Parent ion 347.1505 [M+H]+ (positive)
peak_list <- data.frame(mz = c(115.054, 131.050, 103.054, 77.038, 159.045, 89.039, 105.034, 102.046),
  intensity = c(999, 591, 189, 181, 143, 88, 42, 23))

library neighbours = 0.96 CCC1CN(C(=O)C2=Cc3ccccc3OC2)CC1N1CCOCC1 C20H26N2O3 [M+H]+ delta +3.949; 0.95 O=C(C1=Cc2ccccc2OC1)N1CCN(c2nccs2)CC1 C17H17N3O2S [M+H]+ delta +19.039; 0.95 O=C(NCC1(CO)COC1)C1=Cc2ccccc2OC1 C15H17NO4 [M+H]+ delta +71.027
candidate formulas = C20H18N4O2 (+0.7 ppm), C17H27FO2S2 (-1.2 ppm), C15H21F3N4S (-2.0 ppm), C13H27FO7S (-8.5 ppm), C11H21F3N4O5 (-9.2 ppm); 72 CHNOPSFCl formulas within 10 ppm
formula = C20H18N4O2
fragments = 159.045 C10H7O2+; 131.050 C9H7O+; 115.054 C9H7+; 105.034 C7H5O+; 103.054 C8H7+; 89.039 C7H5+; 77.038 C6H5+
diagnostic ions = 77.038 = phenyl
smiles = N#Cc1ccnc(N2CCN(C(=O)C3=Cc4ccccc4OC3)CC2)c1
name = 2-[4-(2H-chromene-3-carbonyl)piperazin-1-yl]pyridine-4-carbonitrile
instrument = Bruker timsTOF Pro 2
collision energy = 60 eV
ccs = 183.2
